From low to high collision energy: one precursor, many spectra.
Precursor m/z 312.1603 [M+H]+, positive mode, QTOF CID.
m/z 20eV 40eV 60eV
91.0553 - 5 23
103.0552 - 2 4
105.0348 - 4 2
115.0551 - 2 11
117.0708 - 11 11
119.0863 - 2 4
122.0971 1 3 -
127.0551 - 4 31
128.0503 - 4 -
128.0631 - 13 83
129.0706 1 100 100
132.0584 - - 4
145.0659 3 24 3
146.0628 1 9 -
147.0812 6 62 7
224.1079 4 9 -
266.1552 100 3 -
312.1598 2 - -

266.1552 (C18H20NO+) dominates at low energy and 129.0706 (C10H9+) at high energy.
1. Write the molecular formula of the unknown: C19H21NO3
2. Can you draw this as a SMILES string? c1cc(NC(=O)c2ccccc2C(C)C)cc(C(C)C(=O)O)c1
